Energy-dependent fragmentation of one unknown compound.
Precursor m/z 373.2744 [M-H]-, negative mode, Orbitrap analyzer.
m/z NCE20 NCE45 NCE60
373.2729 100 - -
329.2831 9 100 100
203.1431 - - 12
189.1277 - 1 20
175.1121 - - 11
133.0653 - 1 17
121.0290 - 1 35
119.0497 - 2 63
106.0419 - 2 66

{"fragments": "203.1431 C14H19O-; 189.1277 C13H17O-; 175.1121 C12H15O-; 133.0653 C9H9O-; 121.0290 C7H5O2-; 119.0497 C8H7O-; 106.0419 C7H6O-", "formula": "C24H38O3", "class": "Benzenoids > Benzene and substituted derivatives > Benzoic acids and derivatives", "np_class": "Polyketides; Aromatic polyketides; Catechols with side chains", "smiles": "C(CCCCCCCC=CCCCCCC)Cc1cccc(O)c1C(=O)O", "name": "Ginkgolic acid C17:1"}
